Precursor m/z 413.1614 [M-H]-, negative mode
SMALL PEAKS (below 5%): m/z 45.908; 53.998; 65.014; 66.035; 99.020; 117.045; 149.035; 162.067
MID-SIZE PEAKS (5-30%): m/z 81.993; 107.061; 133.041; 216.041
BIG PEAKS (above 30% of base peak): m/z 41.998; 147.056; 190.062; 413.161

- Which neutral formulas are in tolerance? C24H30O2S2 (-0.1 ppm), C24H22N4O3 (-1.2 ppm), C13H24F2N6O7 (+3.0 ppm), C18H27ClN4O5 (+4.1 ppm); 70 CHNOPSFCl formulas within 5 ppm
- Which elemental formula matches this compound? C24H22N4O3
- Give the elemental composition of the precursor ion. C24H21N4O3-
- Annotated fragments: 216.041 C10H6N3O3-, 190.062 C9H8N3O2-, 147.056 C8H7N2O-, 133.041 C7H5N2O-, 107.061 C6H7N2-, 99.020 C3H3N2O2-, 81.993 C3NO2-, 41.998 CNO-
- To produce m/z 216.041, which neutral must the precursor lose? C14H15N
- Candidate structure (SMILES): Cc1ccc(-c2cccc(CNC(=O)Nc3cccc(N4C(=O)CNC4=O)c3)c2)cc1
- Instrument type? Orbitrap ID-X, MSn scans merged into one pseudo-MS2
- Collision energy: merged NCE 20/40/45/60
